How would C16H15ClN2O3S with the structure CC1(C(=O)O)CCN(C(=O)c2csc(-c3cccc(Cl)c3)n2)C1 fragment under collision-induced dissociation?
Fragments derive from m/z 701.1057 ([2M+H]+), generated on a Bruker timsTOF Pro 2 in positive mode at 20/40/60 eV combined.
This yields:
221.978|0.19 C10H5ClNOS+;305.051|0.14 C15H14ClN2OS+;351.057|1.00 C16H16ClN2O3S+
CCS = 241.1
